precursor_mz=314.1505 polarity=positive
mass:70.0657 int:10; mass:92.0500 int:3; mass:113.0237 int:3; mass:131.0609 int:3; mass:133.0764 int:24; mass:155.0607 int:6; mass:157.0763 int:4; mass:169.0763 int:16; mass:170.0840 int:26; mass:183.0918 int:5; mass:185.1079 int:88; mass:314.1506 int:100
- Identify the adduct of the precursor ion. [M+H]+
- Monoisotopic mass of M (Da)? 313.1426
- Which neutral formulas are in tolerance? C17H19N3O3 (+1.9 ppm), C14H26ClF2NS (-3.3 ppm), C11H20N7O2P (+5.2 ppm), C12H19F4N3O2 (+6.0 ppm), C12H17F2N7O (-9.7 ppm); 35 CHNOPSFCl formulas within 10 ppm
- Which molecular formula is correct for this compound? C17H19N3O3
- What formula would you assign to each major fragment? 185.1079 C12H13N2+, 170.0840 C11H10N2+, 133.0764 C8H9N2+
- Characteristic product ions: 70.0657 = pyrrolinium (proline/pyrrolidine immonium)
- Unsaturation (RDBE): 10
- Annotation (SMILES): Cn1c(C2CCCN2C(=O)C2CC2C(=O)O)nc2ccccc21
- Name: 2-[2-(1-methyl-1H-1,3-benzodiazol-2-yl)pyrrolidine-1-carbonyl]cyclopropane-1-carboxylic acid
- MS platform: Bruker timsTOF Pro 2
- Collision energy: 20/40/60 eV combined
- Collision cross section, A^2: 177.6
